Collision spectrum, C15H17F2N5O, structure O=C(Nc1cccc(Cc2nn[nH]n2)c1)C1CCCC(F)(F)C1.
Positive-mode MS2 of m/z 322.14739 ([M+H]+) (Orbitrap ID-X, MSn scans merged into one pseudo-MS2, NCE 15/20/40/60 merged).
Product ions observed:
strong (>30%): 99.06037 106.06504 212.10700 232.11327 252.11933 302.14119
medium (5-30%): 79.05414 322.14653
